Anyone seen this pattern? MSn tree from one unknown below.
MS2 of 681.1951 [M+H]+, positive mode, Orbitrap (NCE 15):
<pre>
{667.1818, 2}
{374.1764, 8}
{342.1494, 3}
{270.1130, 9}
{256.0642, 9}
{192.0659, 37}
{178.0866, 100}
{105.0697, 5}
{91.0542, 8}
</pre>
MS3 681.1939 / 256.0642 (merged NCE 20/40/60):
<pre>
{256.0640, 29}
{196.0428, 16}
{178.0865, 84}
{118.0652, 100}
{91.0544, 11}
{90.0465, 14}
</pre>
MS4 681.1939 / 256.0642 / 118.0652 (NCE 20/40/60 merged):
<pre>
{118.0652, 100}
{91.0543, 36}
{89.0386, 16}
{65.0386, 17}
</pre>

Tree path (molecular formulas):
C34H37N2O9S2+, minus C23H23NO5S gives C11H14NO4S+, minus C3H6O4S gives C8H8N+
FORMULA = C34H36N2O9S2
SMILES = COC(=O)CN(c1ccc(CN(c2ccc(OCc3ccc(C)cc3)c(C(=O)OC)c2)S(=O)(=O)Cc2ccccc2)cc1)S(C)(=O)=O
NAME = PTP1B-IN-2
